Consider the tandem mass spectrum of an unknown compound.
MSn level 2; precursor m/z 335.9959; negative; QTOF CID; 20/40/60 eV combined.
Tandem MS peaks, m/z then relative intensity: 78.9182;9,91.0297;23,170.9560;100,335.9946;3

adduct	[M-H]-
neutral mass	337.0038
precursor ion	C11H10BrF3N3O-
fragments	170.9560 C5H4BrN2-, 91.0297 C5H3N2-, 78.9182 Br-
diagnostic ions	78.9182 = bromide
formula	C11H11BrF3N3O
rdbe	6
groups	urea, pyridine, trifluoromethyl, aryl bromide
smiles	n1ccc(NC(=O)NC2(C(F)(F)F)CCC2)c(Br)c1
